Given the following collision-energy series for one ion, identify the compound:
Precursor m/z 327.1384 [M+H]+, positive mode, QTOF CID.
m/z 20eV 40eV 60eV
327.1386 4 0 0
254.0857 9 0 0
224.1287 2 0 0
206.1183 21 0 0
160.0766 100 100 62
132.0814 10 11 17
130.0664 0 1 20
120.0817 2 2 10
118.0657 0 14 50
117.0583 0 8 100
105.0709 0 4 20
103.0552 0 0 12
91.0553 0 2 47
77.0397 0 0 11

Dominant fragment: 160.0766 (C10H10NO+) at low energy, 117.0583 (C8H7N+) at high energy.
{"formula": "C15H22N2O4S", "smiles": "CCOCC(=O)Nc1ccc(C)c(S(=O)(=O)NC2CC2)c1C"}
